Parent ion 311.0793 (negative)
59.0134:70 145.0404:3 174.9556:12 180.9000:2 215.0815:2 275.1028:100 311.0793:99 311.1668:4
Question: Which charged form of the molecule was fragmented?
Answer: [M+Cl]-
Question: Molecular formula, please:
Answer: C14H16N2O4
Question: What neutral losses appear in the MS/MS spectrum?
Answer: ClH (hydrogen chloride) to 275.1028
Question: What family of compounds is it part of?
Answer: Benzopyrans / 1-benzopyrans
Question: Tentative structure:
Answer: CC(=O)N(O)C1c2cc(C#N)ccc2OC(C)(C)C1O
Question: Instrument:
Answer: Orbitrap ID-X
Question: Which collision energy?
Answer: 15% (normalized)
